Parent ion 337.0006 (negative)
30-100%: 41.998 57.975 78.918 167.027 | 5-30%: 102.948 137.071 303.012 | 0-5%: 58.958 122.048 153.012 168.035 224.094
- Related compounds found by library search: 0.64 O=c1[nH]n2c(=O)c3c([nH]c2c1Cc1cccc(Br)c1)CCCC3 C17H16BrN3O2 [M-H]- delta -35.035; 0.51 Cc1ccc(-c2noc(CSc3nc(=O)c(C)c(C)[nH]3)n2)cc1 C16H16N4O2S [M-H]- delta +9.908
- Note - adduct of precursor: [M-H]-
- Molecule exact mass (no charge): 338.0088
- Candidate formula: C14H15BrN2OS
- Major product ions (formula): 167.027 C7H7N2OS-; 137.071 C7H9N2O-; 122.048 C6H6N2O-; 78.918 Br-; 41.998 CNO-
- What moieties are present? thioether; benzene ring; pyrimidine; aryl bromide
- Can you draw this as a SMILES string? c1cc(CSc2nc(=O)c(CC)c(C)[nH]2)ccc1Br
- MS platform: Orbitrap ID-X
- CE: NCE 60%
